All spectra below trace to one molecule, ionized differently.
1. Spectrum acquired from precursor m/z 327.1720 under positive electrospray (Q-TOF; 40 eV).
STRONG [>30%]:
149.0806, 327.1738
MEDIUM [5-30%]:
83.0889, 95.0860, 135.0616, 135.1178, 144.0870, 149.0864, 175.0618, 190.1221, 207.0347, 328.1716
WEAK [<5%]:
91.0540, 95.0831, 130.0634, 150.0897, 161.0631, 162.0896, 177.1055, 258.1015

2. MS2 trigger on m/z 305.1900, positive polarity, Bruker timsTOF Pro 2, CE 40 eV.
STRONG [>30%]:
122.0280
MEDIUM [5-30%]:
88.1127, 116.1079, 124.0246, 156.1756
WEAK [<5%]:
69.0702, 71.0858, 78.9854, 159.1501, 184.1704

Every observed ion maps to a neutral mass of 304.1828 from 327.1720 as [M+Na]+, 304.1827 from 305.1900 as [M+H]+.
formula: C14H28N2O3S
fragments: from the [M+Na]+ precursor, 190.1221 C12H16NO+; 162.0896 C8H13NNaO+; 149.0806 C7H12NNaO+; 135.1178 C10H15+; 95.0860 C7H11+
smiles: CC(C)CCN(C(=O)CN(C)S(C)(=O)=O)C1CCCC1
name: N-cyclopentyl-N-(3-methylbutyl)-2-(N-methylmethanesulfonamido)acetamide
